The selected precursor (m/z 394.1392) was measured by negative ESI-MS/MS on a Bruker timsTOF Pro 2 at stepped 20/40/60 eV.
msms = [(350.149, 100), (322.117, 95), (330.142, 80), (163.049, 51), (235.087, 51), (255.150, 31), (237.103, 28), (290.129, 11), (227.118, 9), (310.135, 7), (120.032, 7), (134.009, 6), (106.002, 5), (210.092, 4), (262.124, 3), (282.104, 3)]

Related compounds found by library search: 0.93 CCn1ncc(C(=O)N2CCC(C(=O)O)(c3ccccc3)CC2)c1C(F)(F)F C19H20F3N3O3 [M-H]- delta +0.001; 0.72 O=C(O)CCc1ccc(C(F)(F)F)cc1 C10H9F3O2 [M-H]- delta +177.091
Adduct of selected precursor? [M+HCOO]-
Formula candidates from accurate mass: C17H23ClF3NO (-2.9 ppm), C20H19N3O3 (-4.7 ppm), C12H21ClFN7O2 (-5.5 ppm); 63 CHNOPSFCl formulas within 10 ppm
Formula: C20H19N3O3
Write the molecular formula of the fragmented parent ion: C21H20N3O5-
What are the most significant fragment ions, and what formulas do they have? 350.149 C20H20N3O3-, 290.129 C18H16N3O-
Anyone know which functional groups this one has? carboxylic acid, amide, benzene ring, pyrazole
Best-matching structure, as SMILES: O=C(O)CCc1ccc(NC(=O)c2cnn(Cc3ccccc3)c2)cc1
State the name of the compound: 3-[4-(1-benzyl-1H-pyrazole-4-amido)phenyl]propanoic acid
